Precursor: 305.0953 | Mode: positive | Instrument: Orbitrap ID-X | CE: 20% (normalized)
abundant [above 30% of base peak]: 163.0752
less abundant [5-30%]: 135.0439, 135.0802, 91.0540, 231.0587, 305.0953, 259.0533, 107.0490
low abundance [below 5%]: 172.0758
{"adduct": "[M+H]+", "candidate_formulas": "C15H16N2O3S (-0.5 ppm), C10H17ClN6OS (+2.4 ppm), C8H22ClN4O2PS (-3.1 ppm), C9H22Cl2N4OS (-3.7 ppm); 30 CHNOPSFCl formulas within 5 ppm", "formula": "C15H16N2O3S", "fragments": "259.0533 C13H11N2O2S+; 231.0587 C12H11N2OS+; 163.0752 C10H11O2+; 135.0802 C9H11O+; 135.0439 C8H7O2+; 107.0490 C7H7O+; 91.0540 C7H7+", "diagnostic_ions": "91.0540 = benzyl/tropylium", "name": "ETHYL 2-[(4-HYDROXY-6-METHYLPYRIMIDIN-2-YL)SULFANYL]-2-PHENYLACETATE", "smiles": "CCOC(=O)C(Sc1nc(=O)cc(C)[nH]1)c1ccccc1"}
